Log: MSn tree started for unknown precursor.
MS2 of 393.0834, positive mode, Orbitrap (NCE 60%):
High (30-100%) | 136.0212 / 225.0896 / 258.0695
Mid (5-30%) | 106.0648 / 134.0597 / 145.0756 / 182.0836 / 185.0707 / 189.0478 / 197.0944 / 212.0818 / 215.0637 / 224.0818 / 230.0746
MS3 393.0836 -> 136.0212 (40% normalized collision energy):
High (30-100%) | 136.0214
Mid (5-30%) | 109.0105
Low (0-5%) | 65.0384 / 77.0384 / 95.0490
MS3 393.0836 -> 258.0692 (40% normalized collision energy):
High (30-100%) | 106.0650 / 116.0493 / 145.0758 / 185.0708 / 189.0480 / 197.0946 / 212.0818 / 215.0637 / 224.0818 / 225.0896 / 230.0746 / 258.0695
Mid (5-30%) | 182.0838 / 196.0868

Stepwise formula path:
C20H17N4OS2+ -(C13H11N3OS)-> C7H6NS+
C20H17N4OS2+ -(C7H5NS)-> C13H12N3OS+
ADDUCT	[M+H]+
FORMULA	C20H16N4OS2
SMILES	Cc1ccccc1-n1nc2c(c1NC(=O)c1nc3ccccc3s1)CSC2
